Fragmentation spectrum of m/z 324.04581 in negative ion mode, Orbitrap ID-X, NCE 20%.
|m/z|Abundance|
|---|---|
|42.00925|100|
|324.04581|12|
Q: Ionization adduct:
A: [M-H]-
Q: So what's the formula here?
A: C12H16BrN5O
Q: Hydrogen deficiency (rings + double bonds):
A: 7
Q: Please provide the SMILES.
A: CCCn1nnnc1NCc1cc(Br)ccc1OC
